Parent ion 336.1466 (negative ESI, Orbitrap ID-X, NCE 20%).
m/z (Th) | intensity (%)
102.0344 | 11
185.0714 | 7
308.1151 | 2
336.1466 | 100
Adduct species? [M-H]-. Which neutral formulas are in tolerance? C18H19N5O2 (0.0 ppm), C12H24ClF4N3O (-1.6 ppm), C13H19F4N5O (+3.9 ppm), C16H24N3O3P (-4.9 ppm); 19 CHNOPSFCl formulas within 5 ppm. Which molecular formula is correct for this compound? C18H19N5O2. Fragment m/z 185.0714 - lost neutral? C7H9N3O. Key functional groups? amide, nitrile, benzene ring, pyrrolidine. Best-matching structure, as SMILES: C1CN(c2nccnc2OCC)CC1NC(=O)c1ccc(C#N)cc1. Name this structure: 4-CYANO-N-[1-(3-ETHOXYPYRAZIN-2-YL)PYRROLIDIN-3-YL]BENZAMIDE.
